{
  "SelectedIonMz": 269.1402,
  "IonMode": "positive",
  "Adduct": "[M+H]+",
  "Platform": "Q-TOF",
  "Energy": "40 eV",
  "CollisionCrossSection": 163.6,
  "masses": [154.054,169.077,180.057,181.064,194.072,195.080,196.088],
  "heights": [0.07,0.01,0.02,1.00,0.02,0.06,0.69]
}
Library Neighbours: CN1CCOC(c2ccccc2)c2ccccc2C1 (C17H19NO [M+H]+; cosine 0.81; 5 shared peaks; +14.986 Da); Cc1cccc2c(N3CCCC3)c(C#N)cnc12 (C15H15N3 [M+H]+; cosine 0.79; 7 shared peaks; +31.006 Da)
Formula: C15H16N4O
Precursor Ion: C15H17N4O+
Smiles: Cc1cccc2c(NCC(=O)N(C)C)c(C#N)cnc12
